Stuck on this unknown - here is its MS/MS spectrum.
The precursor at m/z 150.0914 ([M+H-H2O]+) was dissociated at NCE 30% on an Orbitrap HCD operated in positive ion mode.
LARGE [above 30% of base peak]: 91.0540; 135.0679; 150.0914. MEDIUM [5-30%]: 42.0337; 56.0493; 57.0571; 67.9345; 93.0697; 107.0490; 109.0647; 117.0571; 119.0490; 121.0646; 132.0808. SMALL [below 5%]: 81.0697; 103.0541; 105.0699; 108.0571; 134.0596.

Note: [M+H-H2O]+ assumed; M = 150.0914 + 17.0033 = 167.0947 Da.
Within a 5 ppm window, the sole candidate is C9H13NO2 (error +0.4 ppm, RDBE 4).
Assign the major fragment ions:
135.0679 C8H9NO+, loss of a methyl radical (CH3)
121.0646 C8H9O+, loss of CH3N
119.0490 C8H7O+, loss of methylamine (CH5N)
109.0647 C7H9O+, loss of C2H3N
107.0490 C7H7O+, loss of C2H5N
91.0540 C7H7+, loss of C2H5NO; benzyl/tropylium
42.0337 C2H4N+, loss of C7H8O
Spectrum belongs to (-)-Synephrine (C9H13NO2); structure given as CNCC(O)c1ccc(O)cc1.
Assign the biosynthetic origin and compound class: Alkaloids > Tyrosine alkaloids > Phenylethylamines
State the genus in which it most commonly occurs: Citrus
